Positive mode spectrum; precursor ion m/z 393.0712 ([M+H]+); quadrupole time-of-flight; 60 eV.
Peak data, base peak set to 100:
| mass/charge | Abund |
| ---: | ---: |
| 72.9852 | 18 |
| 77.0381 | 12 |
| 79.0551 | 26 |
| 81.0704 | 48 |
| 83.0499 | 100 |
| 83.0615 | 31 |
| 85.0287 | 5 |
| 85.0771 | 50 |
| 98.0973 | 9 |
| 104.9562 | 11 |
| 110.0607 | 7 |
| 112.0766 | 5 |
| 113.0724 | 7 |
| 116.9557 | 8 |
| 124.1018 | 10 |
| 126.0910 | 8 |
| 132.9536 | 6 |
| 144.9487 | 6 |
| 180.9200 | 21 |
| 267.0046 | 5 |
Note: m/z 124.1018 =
C7H12N2+
Name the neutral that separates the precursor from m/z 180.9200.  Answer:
C11H20N2O2
Based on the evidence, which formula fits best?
C15H21ClN2O4S2
Rings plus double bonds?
6
Functional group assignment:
amide; sulfonamide; piperazine; thiophene; aryl chloride
Q: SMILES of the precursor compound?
O=C(CCC1CCOC1)N1CCN(S(=O)(=O)c2ccc(Cl)s2)CC1
